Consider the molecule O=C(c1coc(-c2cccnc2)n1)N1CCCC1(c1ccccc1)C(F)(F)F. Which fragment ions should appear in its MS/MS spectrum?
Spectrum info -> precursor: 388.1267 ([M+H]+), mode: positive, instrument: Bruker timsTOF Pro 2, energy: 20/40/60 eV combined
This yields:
high (over 30%): 388.128 [C20H17F3N3O2+] | mid (5 to 30%): 79.043, 117.045, 146.048, 159.061 [C11H8F+], 173.035 [C9H5N2O2+], 179.067, 202.062 [C10H8N3O2+] | low (up to 5%): 133.041, 135.056, 145.040 [C8H5N2O+], 160.055
Collision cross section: 185.6
